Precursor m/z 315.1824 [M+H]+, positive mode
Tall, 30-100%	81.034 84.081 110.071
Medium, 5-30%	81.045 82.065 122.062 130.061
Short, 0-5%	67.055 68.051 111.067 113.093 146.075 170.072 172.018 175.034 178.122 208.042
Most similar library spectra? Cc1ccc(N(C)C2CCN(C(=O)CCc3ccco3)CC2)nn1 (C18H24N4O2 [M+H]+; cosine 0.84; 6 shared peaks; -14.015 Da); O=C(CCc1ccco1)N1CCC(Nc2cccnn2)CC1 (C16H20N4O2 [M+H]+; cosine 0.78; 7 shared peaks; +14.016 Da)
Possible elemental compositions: C11H28Cl2N6 (-0.4 ppm), C17H22N4O2 (+2.7 ppm), C12H28FN2O4P (-6.2 ppm), C13H28ClFN2O3 (-6.8 ppm), C12H22F4N4O (+6.8 ppm); 27 CHNOPSFCl formulas within 10 ppm
What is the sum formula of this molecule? C17H22N4O2
MS2 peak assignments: 84.081 C5H10N+; 81.045 C4H5N2+; 81.034 C5H5O+
What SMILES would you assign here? CN(c1cccnn1)C1CCN(C(=O)CCc2ccco2)CC1
MS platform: Bruker timsTOF Pro 2
Which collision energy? 40 eV
CCS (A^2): 169.2
